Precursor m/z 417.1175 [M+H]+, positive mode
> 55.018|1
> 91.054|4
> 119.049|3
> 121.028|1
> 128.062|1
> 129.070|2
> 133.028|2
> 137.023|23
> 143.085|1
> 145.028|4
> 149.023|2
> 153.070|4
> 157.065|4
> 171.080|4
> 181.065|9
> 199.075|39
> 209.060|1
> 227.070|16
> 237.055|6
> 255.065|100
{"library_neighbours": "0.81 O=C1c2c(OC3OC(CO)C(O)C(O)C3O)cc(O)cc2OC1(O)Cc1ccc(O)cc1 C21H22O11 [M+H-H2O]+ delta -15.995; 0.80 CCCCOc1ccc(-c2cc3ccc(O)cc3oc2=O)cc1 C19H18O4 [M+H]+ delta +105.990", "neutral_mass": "416.1107", "candidate_formulas": "C13H15F3N10OS (-0.2 ppm), C21H20O9 (-1.2 ppm), C18H20N6O2S2 (+3.1 ppm); 117 CHNOPSFCl formulas within 5 ppm", "formula": "C21H20O9", "neutral_losses": "C6H10O5 (an anhydrohexose) to 255.065, C6H12O6 (a hexose) to 237.055", "np_class": "Shikimates and Phenylpropanoids / Isoflavonoids", "smiles": "O=c1c(-c2ccc(O)cc2)coc2cc(OC3OC(CO)C(O)C(O)C3O)ccc12", "name": "Daidzin", "reported_from": "Glycine max, Pueraria montana, Trifolium pratense, Pueraria tuberosa and 25 more", "instrument": "Orbitrap ID-X", "collision_energy": "NCE 60%"}
